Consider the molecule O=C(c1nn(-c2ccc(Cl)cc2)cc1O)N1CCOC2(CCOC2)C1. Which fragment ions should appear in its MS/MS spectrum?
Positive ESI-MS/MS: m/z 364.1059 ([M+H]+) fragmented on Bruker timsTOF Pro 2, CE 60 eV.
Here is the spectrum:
BIG PEAKS	138.011 221.012 [C10H6ClN2O2+] 111.000 [C6H4Cl+]
MID-SIZE PEAKS	83.049 [C5H7O+] 166.006
CCS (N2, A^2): 181.6
